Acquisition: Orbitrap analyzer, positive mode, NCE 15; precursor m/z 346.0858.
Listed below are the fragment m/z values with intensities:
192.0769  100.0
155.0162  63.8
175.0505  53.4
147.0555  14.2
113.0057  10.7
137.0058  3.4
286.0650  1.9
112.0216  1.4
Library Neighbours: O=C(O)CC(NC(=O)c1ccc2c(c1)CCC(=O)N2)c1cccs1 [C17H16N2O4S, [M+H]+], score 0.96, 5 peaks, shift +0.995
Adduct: [M+H]+
Candidate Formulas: C16H15N3O4S (+0.6 ppm), C10H21Cl2N5O2S (-2.3 ppm), C11H22Cl2N3O3P (+2.7 ppm), C10H18Cl2F5N3 (-3.7 ppm); 49 CHNOPSFCl formulas within 5 ppm
Formula: C16H15N3O4S
Smiles: O=C(O)CC(NC(=O)Cn1c(=O)[nH]c2ccccc21)c1cccs1
